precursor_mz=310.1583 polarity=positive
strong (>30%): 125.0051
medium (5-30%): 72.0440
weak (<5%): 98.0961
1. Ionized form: [M+H]+
2. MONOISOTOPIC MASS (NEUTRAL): 309.1511
3. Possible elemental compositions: C15H23N3O2S (-0.2 ppm), C14H25ClFNO3 (+1.0 ppm), C15H20F5N (-1.8 ppm), C8H23N9S2 (-2.5 ppm), C8H20FN9OS (+4.7 ppm); 13 CHNOPSFCl formulas within 5 ppm
4. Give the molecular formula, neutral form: C15H23N3O2S
5. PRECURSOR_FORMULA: C15H24N3O2S+
6. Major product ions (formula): 125.0051 C6H5OS+; 72.0440 C3H6NO+
7. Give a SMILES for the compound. Cc1csc(C(=O)NCC2CCN(C(=O)N(C)C)CC2)c1
8. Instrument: Orbitrap ID-X
9. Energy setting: NCE 60
